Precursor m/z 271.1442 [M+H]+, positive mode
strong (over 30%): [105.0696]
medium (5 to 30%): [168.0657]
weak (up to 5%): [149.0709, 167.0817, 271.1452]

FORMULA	C16H18N2O2
FRAGMENTS	105.0696 C8H9+
RDBE	9
SMILES	Cc1ccccc1CNC(=O)c1cn(C)c(C)cc1=O
INSTRUMENT	Orbitrap ID-X
COLLISION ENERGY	NCE 30%
